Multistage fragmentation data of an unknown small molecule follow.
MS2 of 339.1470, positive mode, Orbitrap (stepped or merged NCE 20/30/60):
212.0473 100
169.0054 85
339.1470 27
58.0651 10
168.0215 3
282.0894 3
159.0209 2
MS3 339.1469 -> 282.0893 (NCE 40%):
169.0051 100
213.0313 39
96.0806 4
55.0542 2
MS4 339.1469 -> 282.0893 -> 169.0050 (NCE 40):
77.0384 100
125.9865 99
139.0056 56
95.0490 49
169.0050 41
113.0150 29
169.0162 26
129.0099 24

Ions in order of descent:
C17H24ClN2O3+ -(C3H7N)-> C14H17ClNO3+ -(C6H11NO)-> C8H6ClO2+
Adduct: [M+H]+
Formula: C17H23ClN2O3
Smiles: CCN1CCC2(CC1)OCCN2C(=O)c1ccc(OC)c(Cl)c1
Name: 4-(3-chloro-4-methoxybenzoyl)-8-ethyl-1-oxa-4,8-diazaspiro[4.5]decane
